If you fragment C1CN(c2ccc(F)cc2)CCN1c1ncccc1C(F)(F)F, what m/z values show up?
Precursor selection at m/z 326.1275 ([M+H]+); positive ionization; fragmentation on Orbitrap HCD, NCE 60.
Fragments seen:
Short (0-5%): 109.0447, 215.0791, 110.0399, 178.0901, 117.0572 | Medium (5-30%): 136.0556, 128.0305, 149.0508, 91.0541, 118.0650 | Tall (30-100%): 169.0571, 189.0634, 138.0713
